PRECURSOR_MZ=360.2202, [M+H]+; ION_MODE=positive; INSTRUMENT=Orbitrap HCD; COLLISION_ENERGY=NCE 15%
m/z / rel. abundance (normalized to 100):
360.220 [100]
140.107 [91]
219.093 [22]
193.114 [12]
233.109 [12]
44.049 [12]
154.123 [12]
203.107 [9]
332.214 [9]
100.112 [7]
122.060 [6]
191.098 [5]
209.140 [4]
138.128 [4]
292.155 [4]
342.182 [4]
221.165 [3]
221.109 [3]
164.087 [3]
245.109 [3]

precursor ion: C19H27FN5O+
fragments: 219.093 C12H12FN2O+, 209.140 C10H17N4O+, 193.114 C11H14FN2+, 191.098 C11H12FN2+, 44.049 C2H6N+
formula: C19H26FN5O
smiles: CC(C)CCn1cc(C(=O)N2CCN(c3cccc(F)c3)CC2C)nn1
